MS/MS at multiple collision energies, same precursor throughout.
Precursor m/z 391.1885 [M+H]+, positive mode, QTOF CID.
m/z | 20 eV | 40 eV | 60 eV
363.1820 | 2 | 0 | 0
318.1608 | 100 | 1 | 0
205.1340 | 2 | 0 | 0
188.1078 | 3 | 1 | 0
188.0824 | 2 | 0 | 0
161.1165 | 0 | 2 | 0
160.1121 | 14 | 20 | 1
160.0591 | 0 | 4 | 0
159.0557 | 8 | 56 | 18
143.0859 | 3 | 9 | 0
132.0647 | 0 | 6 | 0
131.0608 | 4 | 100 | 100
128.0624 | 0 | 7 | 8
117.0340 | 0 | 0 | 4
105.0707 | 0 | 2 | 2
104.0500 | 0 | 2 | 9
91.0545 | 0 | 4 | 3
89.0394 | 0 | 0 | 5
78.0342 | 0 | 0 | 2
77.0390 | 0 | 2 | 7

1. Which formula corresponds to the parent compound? C21H22N6O2
2. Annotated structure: NC(=O)C1(c2ccccc2)CCN(C(=O)Cc2ccc(-n3cnnn3)cc2)CC1
3. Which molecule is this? 4-phenyl-1-{2-[4-(1H-1,2,3,4-tetrazol-1-yl)phenyl]acetyl}piperidine-4-carboxamide
